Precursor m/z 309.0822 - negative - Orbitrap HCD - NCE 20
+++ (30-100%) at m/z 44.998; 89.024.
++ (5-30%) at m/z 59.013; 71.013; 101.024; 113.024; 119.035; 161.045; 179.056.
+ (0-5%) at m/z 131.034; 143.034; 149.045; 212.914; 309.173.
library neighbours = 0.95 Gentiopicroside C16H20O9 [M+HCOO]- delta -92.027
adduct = [M+HCOO]-
formula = C10H16O8
precursor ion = C11H17O10-
name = Kinsenoside
smiles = O=C1CC(OC2OC(CO)C(O)C(O)C2O)CO1
